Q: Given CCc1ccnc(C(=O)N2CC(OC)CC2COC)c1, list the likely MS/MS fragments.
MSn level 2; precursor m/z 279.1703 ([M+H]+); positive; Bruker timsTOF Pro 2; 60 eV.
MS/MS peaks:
106.0657 100 C7H8N+
77.0390 55 C6H5+
79.0547 39 C6H7+
160.0639 8 C9H8N2O+
175.0876 8 C10H11N2O+
124.0764 7 C7H10NO+
104.0499 2 C7H6N+
